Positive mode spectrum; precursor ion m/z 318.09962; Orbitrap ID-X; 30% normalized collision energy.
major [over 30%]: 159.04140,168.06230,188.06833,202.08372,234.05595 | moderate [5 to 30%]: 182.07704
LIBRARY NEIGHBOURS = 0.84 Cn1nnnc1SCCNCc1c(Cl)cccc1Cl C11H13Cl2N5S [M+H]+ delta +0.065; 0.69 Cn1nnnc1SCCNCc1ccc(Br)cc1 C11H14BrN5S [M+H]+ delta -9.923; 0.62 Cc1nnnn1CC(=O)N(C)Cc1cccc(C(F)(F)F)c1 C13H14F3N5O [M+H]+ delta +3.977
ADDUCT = [M+H]+
NEUTRAL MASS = 317.0922
FORMULA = C12H14F3N5S
FRAGMENTS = 234.05595 C10H11F3NS+, 202.08372 C10H11F3N+, 188.06833 C9H9F3N+, 168.06230 C9H8F2N+, 159.04140 C8H6F3+
SMILES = Cn1nnnc1SCCNCc1ccccc1C(F)(F)F
